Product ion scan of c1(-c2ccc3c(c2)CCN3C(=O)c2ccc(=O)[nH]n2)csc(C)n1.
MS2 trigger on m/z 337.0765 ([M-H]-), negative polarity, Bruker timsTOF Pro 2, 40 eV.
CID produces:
92.9985,33; 172.0233,4 "C10H6NS-"; 173.0298,3 "C10H7NS-"; 174.0383,58 "C10H8NS-"; 198.0379,4 "C12H8NS-"; 213.0484,18 "C12H9N2S-"; 215.0650,100 "C12H11N2S-"; 223.0445,2; 239.0627,2; 267.0595,4; 337.0759,6 "C17H13N4O2S-"
